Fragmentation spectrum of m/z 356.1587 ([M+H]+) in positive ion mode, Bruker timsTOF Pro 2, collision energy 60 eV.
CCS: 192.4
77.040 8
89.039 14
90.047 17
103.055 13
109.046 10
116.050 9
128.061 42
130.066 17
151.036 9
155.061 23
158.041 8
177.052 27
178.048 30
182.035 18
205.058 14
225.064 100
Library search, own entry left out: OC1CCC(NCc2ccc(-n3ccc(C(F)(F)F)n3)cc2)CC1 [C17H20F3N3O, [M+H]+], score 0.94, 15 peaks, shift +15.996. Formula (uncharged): C17H20F3N3O2. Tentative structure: OC1(CNCc2ccc(-n3ccc(C(F)(F)F)n3)cc2)CCOCC1.
